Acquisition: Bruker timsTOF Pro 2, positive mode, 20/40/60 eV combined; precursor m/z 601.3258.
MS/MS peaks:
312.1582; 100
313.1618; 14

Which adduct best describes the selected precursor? [2M+Na]+. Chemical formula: C17H23NO3.
